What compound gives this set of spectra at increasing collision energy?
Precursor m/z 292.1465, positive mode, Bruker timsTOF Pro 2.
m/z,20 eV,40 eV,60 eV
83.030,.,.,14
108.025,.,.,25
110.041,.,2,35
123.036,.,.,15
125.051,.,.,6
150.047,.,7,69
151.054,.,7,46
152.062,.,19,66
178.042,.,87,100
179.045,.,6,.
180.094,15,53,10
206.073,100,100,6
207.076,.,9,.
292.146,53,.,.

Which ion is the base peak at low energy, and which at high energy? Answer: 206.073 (C10H9FN3O+) and 178.042 (C8H5FN3O+), respectively.
Adduct: [M+H]+
Product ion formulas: 206.073 C10H9FN3O+; 180.094 C9H11FN3+; 178.042 C8H5FN3O+; 152.062 C7H7FN3+; 150.047 C7H5FN3+
Elemental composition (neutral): C15H18FN3O2
Proposed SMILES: CCn1c(NC(=O)C2CCOC2C)nc2cc(F)ccc21
